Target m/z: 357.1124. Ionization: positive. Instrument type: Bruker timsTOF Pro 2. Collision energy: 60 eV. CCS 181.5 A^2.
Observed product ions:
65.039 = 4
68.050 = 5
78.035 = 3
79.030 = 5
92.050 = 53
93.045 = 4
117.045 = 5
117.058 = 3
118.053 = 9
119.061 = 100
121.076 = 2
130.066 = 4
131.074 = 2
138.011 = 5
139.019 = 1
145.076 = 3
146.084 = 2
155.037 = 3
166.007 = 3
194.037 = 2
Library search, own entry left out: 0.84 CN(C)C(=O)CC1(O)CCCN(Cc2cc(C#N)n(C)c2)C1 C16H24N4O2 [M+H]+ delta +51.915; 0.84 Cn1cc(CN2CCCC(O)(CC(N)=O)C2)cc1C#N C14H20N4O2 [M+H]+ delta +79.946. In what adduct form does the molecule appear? [M+H]+. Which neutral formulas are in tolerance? C12H22Cl2F4N2O (+1.7 ppm), C9H19ClFN8O2P (+2.8 ppm), C18H17ClN4O2 (+3.1 ppm), C12H22Cl2N4O4 (+9.3 ppm), C13H19F3N2O4S (+9.4 ppm); 106 CHNOPSFCl formulas within 10 ppm. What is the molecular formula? C18H17ClN4O2. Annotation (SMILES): O=C(Nc1cc(N2CCCC2=O)ccc1Cl)c1ccnc(C2CC2)n1. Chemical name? N-[2-chloro-5-(2-oxopyrrolidin-1-yl)phenyl]-2-cyclopropylpyrimidine-4-carboxamide.
